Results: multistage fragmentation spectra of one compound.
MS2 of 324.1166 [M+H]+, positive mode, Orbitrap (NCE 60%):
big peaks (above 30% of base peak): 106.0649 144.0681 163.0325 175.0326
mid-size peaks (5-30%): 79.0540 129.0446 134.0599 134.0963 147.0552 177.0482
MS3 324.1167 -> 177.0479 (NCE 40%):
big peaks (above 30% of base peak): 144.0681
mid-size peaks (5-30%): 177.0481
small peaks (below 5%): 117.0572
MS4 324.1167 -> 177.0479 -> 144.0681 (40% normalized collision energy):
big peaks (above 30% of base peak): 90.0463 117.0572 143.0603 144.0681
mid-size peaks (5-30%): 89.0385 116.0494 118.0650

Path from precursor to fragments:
C18H18N3OS+ -(C9H9NO)-> C9H9N2S+ -(HS)-> C9H8N2+
Proposed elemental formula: C18H17N3OS
Structure, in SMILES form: CCc1ccc(NC(=O)CSc2ncnc3ccccc23)cc1
Name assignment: N-(4-ethylphenyl)-2-(quinazolin-4-ylsulfanyl)acetamide
